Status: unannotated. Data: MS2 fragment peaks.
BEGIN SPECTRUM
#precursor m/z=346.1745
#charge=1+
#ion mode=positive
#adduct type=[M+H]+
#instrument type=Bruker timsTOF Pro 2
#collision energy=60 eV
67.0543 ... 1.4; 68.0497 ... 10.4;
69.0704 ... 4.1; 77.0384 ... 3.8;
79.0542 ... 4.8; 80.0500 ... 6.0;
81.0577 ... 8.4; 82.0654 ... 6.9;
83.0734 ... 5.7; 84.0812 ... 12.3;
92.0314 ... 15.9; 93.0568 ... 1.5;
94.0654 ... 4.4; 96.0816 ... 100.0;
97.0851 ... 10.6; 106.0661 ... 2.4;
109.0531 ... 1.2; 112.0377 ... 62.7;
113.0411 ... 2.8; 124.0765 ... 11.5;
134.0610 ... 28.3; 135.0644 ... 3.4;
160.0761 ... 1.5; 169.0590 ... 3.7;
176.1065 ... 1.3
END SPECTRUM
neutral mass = 345.1664
precursor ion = C16H23F3N3O2+
fragments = 112.0377 C3H5F3N+, 96.0816 C6H10N+, 92.0314 C3H4F2N+
diagnostic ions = 84.0812 = tetrahydropyridinium (piperidine type)
formula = C16H22F3N3O2
rdbe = 6
groups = amide; methoxy; tertiary amine; aniline nitrogen; benzene ring; piperidine; trifluoromethyl
name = 2-{4-[(3-methoxyphenyl)amino]piperidin-1-yl}-N-(2,2,2-trifluoroethyl)acetamide
smiles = COc1cccc(NC2CCN(CC(=O)NCC(F)(F)F)CC2)c1
